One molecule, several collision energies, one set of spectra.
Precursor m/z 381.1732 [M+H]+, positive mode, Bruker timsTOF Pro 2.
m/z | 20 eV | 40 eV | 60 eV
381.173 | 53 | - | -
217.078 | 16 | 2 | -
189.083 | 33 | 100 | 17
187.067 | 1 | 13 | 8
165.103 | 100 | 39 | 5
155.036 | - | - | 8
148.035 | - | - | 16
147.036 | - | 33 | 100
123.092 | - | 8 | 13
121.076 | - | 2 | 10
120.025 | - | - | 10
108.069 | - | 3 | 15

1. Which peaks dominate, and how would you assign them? 217.078 C12H10FN2O+; 189.083 C11H10FN2+; 187.067 C11H8FN2+; 147.036 C8H4FN2+; 121.076 C7H9N2+; 120.025 C7H3FN+
2. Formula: C21H21FN4O2
3. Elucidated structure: CC(=O)Nc1ccc(N(C)C(=O)C2CCN(c3ccc(C#N)cc3F)C2)cc1
4. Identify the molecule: 1-(4-cyano-2-fluorophenyl)-N-(4-acetamidophenyl)-N-methylpyrrolidine-3-carboxamide
